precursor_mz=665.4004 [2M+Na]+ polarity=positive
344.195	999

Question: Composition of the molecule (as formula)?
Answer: C17H27N3O3
Question: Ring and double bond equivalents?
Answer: 6
Question: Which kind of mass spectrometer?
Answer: Bruker timsTOF Pro 2
Question: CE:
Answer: 20 eV
Question: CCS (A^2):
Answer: 251.8
